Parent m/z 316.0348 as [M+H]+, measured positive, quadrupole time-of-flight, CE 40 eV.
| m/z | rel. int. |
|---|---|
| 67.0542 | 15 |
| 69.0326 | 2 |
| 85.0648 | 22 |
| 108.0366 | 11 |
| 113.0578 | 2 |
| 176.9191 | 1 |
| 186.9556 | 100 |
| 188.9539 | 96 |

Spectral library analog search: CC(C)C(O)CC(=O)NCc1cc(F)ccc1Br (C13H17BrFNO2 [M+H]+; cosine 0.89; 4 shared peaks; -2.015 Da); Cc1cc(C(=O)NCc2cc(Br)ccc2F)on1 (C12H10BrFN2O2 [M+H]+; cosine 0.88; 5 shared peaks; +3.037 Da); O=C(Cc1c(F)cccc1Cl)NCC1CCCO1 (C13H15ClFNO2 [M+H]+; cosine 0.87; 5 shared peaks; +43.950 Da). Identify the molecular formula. C13H15BrFNO2. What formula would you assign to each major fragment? 186.9556 C7H5BrF+, 108.0366 C7H5F+, 85.0648 C5H9O+, 67.0542 C5H7+. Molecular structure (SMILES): O=C(NCc1ccc(Br)c(F)c1)C1CCOCC1.
